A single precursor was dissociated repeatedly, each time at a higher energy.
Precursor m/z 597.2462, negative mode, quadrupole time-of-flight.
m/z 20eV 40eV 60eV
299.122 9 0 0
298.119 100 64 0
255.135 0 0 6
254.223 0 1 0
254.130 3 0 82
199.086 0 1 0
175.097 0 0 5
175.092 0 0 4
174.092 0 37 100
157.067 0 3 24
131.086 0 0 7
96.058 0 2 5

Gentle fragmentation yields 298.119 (C16H16N3O3-) as the main ion, while stronger fragmentation makes 174.092 (C11H12NO-) the main ion.
adduct	[2M-H]-
fragments	298.119 C16H16N3O3-, 254.130 C15H16N3O-, 174.092 C11H12NO-, 157.067 C11H9O-
formula	C16H17N3O3
smiles	Cc1ccccc1C1CC1C(=O)Nc1ccn(CC(=O)O)n1
